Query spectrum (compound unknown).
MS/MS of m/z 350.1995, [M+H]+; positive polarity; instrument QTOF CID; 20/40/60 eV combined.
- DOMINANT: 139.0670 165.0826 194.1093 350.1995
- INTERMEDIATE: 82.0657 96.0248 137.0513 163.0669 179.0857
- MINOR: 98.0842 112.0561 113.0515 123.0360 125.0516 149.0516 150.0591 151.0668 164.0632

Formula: C17H24FN5O2
Smiles: NC(=O)C1CCCN(C(=O)CN2CCN(c3ccc(F)cn3)CC2)C1
